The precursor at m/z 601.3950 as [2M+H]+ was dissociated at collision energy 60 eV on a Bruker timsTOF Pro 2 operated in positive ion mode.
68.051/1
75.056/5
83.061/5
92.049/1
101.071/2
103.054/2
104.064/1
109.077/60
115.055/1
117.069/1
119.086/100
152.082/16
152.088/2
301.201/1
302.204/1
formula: C17H24N4O
fragments: 152.082 C7H10N3O+, 119.086 C9H11+, 109.077 C6H9N2+, 83.061 C4H7N2+, 75.056 C2H7N2O+
smiles: C(C)(c1ccc(C)cc1)N(C)C(=O)NC(C)c1cnn(C)c1
